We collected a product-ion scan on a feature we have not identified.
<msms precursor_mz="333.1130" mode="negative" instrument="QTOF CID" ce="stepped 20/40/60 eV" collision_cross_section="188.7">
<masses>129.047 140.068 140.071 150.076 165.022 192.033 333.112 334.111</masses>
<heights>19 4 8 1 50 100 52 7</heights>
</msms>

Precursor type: [M-H]-. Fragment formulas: 192.033 C9H7ClN3-; 140.071 C7H10NO2-; 140.068 C5H8N4O-. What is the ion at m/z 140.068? C5H8N4O-. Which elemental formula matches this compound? C16H19ClN4O2. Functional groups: alcohol; urea; benzene ring; pyrazole; aryl chloride. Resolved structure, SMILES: O=C(Nc1cnn(-c2ccccc2Cl)c1)NC1CCC(O)CC1. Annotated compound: 3-[1-(2-chlorophenyl)-1H-pyrazol-4-yl]-1-(4-hydroxycyclohexyl)urea.
